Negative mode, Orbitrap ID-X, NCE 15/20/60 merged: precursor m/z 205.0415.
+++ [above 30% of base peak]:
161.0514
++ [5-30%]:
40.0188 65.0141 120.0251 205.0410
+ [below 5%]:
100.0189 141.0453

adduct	[M-H]-
formula	C10H7FN2O2
smiles	O=C(O)c1cc(-c2ccc(F)cc2)n[nH]1
